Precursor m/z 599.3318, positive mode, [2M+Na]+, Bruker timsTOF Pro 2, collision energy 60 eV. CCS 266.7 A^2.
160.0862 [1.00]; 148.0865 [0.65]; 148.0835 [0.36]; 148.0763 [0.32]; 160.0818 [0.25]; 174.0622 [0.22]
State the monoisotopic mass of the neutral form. 288.1699
Based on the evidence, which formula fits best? C14H20N6O
Ring/double-bond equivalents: 8
Name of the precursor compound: 1-[3-(2-methylcyclopropyl)-1H-pyrazol-5-yl]-3-[1-(propan-2-yl)-1H-pyrazol-3-yl]urea
Structure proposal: CC1CC1c1cc(NC(=O)Nc2ccn(C(C)C)n2)[nH]n1
